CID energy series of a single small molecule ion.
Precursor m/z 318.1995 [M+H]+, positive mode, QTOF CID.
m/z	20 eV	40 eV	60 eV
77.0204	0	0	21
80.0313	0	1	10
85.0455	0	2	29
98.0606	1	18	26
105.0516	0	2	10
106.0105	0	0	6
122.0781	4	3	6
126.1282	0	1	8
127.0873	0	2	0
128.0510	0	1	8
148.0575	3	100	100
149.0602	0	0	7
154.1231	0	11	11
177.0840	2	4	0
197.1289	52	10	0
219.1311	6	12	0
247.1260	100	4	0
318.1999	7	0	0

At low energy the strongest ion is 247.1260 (C11H17F2N2O2+), but at high energy 148.0575 (C6H8F2NO+) outgrows it.
Which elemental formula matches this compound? C15H25F2N3O2
Give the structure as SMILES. CC(C)(CNC(=O)N1CCCC1C(F)F)C(=O)N1CCCC1
